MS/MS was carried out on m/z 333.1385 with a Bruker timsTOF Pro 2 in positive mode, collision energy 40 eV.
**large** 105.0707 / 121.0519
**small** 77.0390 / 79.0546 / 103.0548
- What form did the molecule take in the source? [M+H]+
- Which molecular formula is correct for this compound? C16H20N4O2S
- Which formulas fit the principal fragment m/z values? 105.0707 C8H9+, 103.0548 C8H7+, 79.0546 C6H7+, 77.0390 C6H5+
- Common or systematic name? N-(1-tert-butyl-4-cyano-1H-pyrazol-3-yl)-1-(3-methylphenyl)methanesulfonamide
- Structure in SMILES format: Cc1cccc(CS(=O)(=O)Nc2nn(C(C)(C)C)cc2C#N)c1
